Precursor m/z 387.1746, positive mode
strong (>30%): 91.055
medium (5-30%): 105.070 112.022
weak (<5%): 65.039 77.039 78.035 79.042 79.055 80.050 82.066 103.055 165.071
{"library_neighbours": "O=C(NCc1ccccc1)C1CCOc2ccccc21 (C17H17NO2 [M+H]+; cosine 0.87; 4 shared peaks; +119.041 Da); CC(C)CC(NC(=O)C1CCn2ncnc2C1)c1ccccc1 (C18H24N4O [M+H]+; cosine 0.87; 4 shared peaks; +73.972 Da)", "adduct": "[M+H]+", "formula": "C21H26N2O3S", "fragments": "112.022 C5H6NS+, 105.070 C8H9+, 91.055 C7H7+, 82.066 C5H8N+", "diagnostic_ions": "91.055 = benzyl/tropylium", "groups": "amide, sulfonamide, benzene ring, piperidine", "smiles": "Cc1ccc(CNC(=O)C2CCN(S(=O)(=O)Cc3ccccc3)CC2)cc1", "instrument": "Bruker timsTOF Pro 2", "collision_energy": "60 eV", "ccs": "192.8"}
